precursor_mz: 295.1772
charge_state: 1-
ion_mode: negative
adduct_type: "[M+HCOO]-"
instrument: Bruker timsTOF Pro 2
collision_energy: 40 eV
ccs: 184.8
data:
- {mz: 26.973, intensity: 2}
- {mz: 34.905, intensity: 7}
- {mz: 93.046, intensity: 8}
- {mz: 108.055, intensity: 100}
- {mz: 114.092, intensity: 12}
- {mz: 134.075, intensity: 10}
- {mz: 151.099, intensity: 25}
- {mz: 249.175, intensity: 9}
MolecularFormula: C13H22N4O
Top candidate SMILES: c1cc(C)nnc1NCCNC(=O)C(CC)CC
